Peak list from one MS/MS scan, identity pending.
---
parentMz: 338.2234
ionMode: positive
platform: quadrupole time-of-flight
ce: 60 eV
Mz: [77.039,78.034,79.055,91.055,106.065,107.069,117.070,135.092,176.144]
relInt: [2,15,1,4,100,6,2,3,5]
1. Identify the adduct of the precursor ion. [M+H]+
2. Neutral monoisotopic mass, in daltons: 337.2154
3. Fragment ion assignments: 176.144 C12H18N+; 106.065 C7H8N+; 78.034 C5H4N+
4. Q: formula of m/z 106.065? C7H8N+
5. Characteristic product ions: 91.055 = benzyl/tropylium
6. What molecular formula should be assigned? C21H27N3O
7. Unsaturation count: 10
8. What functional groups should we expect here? amide; secondary amine; benzene ring; pyridine; piperidine
9. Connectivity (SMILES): CC(NCC(=O)N1CCC(Cc2ccccc2)CC1)c1ccccn1
